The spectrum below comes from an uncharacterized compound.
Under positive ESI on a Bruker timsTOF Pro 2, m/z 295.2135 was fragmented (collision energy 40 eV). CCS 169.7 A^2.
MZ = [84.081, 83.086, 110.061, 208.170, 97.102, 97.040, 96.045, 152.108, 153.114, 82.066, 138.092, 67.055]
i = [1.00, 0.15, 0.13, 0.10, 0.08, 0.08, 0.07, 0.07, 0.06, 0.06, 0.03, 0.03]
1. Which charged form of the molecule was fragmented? [M+H]+
2. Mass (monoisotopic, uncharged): 294.2056
3. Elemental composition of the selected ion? C15H27N4O2+
4. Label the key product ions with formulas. 208.170 C13H22NO+; 110.061 C6H8NO+; 97.102 C7H13+; 84.081 C5H10N+; 83.086 C6H11+
5. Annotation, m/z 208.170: C13H22NO+
6. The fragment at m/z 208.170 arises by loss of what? C2H5N3O
7. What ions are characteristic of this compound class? 84.081 = tetrahydropyridinium (piperidine type)
8. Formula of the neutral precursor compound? C15H26N4O2
9. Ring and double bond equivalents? 5
10. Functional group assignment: amide, alcohol, piperidine
11. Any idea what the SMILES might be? CC(C)(C)CC(O)CC(=O)N1CCC(n2ccnn2)CC1
